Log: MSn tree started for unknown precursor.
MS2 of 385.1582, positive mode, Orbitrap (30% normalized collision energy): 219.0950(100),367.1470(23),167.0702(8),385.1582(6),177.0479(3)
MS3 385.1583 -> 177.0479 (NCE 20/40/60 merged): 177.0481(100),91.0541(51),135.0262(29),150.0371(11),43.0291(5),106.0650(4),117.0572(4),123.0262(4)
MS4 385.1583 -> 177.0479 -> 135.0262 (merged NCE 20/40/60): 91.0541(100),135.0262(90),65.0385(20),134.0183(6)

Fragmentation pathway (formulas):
C21H25N2O3S+ -(C12H16O3)-> C9H9N2S+ -(CH2N2)-> C8H7S+
Fragmented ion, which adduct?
[M+H]+
Identify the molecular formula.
C21H24N2O3S
What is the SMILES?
CC(C)c1ccc(-c2csc(NC(=O)C3C4CCC(C4)C3C(=O)O)n2)cc1
